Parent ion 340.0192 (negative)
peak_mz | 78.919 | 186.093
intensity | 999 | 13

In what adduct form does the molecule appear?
[M-H]-
Enter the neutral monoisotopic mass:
341.0263
Molecular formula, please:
C14H16BrNO4
Putative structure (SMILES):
COc1ccc(C(C)NC(=O)C2CC2C(=O)O)cc1Br
Instrument:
Bruker timsTOF Pro 2
Which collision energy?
40 eV
CCS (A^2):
176.1
